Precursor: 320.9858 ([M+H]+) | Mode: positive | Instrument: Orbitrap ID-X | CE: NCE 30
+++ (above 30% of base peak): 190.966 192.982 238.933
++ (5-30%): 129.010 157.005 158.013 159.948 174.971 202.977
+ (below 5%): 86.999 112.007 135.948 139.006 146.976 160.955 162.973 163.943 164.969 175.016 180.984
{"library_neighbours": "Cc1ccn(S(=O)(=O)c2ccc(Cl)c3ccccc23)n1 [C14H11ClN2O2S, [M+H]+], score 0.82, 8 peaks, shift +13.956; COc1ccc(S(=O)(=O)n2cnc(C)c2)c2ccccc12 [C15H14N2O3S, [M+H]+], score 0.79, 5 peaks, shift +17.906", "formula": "C11H10Cl2N2O3S", "smiles": "c1(S(=O)(=O)n2ccc(C)n2)cc(Cl)c(OC)cc1Cl", "name": "1-(2,5-dichloro-4-methoxybenzenesulfonyl)-3-methyl-1H-pyrazole"}
